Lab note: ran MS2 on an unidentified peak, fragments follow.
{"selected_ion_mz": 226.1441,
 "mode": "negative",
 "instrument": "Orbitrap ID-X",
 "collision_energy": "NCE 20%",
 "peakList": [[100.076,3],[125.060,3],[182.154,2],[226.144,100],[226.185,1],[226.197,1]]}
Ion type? [M-H]-
State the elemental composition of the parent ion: C12H20NO3-
Which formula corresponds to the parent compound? C12H21NO3
Translate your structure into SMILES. CC(C)(C)C(=O)NC1CCC(C(=O)O)CC1
